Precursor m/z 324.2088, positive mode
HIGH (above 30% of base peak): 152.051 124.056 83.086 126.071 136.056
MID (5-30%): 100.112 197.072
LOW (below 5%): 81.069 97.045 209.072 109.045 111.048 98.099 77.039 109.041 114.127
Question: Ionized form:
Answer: [M+H]+
Question: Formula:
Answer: C17H26FN3O2
Question: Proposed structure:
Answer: CCC(CC)(CNC(=O)C(=O)Nc1ccc(F)c(C)c1)N(C)C
Question: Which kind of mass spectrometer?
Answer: Bruker timsTOF Pro 2
Question: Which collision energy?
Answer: 40 eV
Question: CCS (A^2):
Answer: 185.3
